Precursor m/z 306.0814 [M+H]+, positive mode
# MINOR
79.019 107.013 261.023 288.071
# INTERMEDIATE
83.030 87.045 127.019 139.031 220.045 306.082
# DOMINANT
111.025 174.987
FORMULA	C12H16FNO5S
GROUPS	carboxylic acid; sulfonamide; benzene ring; aryl fluoride
SMILES	CN(C)S(=O)(=O)c1ccc(OCCCC(=O)O)c(F)c1
INSTRUMENT	Bruker timsTOF Pro 2
COLLISION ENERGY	stepped 20/40/60 eV
CCS	165.3
